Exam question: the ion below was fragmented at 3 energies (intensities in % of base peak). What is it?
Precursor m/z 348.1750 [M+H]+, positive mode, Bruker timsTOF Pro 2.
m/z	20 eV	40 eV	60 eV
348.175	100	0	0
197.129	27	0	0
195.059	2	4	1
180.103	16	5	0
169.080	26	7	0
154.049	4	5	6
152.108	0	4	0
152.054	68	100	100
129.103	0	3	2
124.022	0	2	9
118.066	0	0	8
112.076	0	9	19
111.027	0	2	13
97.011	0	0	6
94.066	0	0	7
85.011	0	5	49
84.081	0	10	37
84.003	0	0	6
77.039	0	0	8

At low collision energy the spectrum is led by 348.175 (C18H26N3O2S+); at high energy, 152.054 (C8H10NS+) takes over.
Question: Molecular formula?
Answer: C18H25N3O2S
Question: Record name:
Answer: 1-cyclopropanecarbonyl-N-[1-(2-cyclopropyl-1,3-thiazol-4-yl)ethyl]piperidine-3-carboxamide
Question: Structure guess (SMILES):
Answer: CC(NC(=O)C1CCCN(C(=O)C2CC2)C1)c1csc(C2CC2)n1
